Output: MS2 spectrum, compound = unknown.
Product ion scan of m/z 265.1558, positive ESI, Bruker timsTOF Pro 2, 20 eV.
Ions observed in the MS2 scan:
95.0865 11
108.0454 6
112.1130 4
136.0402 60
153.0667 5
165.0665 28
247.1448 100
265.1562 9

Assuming [M+H]+, what neutral mass results? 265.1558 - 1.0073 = 264.1485 Da.
How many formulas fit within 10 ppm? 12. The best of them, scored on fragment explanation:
C7H20N8OS +1.7 ppm, 97%
C14H20N2O3 +4.3 ppm, 100%
C9H21ClN6O +7.5 ppm, 97%
Most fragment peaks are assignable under C14H20N2O3, so it is kept (+4.3 ppm, RDBE 6).
Working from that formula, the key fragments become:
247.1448 C14H19N2O2+, loss of water (H2O)
165.0665 C8H9N2O2+, loss of C6H12O
153.0667 C7H9N2O2+, loss of C7H12O
136.0402 C7H6NO2+, loss of C7H15NO
112.1130 C7H14N+, loss of C7H7NO3
108.0454 C6H6NO+, loss of C8H15NO2
95.0865 C7H11+, loss of C7H10N2O3
Q: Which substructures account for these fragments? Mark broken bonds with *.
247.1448 *CC1(CC)CCCN1C(=O)c1ncoc1C1CC1
165.0665 *CN(*)C(=O)c1ncoc1C1CC1
153.0667 *N(*)C(=O)c1ncoc1C1CC1
136.0402 *C(=O)c1ncoc1C1CC1
Compound: [1-(5-cyclopropyl-1,3-oxazole-4-carbonyl)-2-ethylpyrrolidin-2-yl]methanol. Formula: C14H20N2O3. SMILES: n1coc(C2CC2)c1C(=O)N1CCCC1(CC)CO.
